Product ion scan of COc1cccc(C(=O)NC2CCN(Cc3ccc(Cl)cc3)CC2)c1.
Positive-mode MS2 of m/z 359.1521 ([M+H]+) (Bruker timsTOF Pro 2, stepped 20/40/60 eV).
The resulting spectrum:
77.039  6 <C6H5+>, 82.065  3 <C5H8N+>, 89.039  7 <C7H5+>, 92.026  3, 99.000  3
107.049  9 <C7H7O+>, 125.016  100 <C7H6Cl+>, 135.045  24 <C8H7O2+>, 208.089  10 <C12H15ClN+>, 359.152  63 <C20H24ClN2O2+>
CCS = 189.8
